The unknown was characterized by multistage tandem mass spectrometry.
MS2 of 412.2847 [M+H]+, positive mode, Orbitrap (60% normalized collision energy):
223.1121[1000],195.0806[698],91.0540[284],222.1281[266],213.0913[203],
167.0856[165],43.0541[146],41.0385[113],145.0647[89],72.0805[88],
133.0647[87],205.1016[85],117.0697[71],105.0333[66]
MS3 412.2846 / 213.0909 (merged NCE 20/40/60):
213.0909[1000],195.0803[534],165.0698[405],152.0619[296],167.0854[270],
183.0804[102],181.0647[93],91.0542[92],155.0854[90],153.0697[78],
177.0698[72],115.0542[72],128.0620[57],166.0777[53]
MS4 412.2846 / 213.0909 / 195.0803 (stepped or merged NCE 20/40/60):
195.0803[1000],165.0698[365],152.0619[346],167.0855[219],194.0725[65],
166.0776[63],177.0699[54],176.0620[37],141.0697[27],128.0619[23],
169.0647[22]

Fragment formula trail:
C26H38NO3+, minus C12H25NO gives C14H13O2+, minus H2O gives C14H11O+
Deduce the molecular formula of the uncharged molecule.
C26H37NO3
Proper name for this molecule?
Fesoterodine
Structure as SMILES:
CC(C)C(=O)Oc1ccc(CO)cc1C(CCN(C(C)C)C(C)C)c1ccccc1
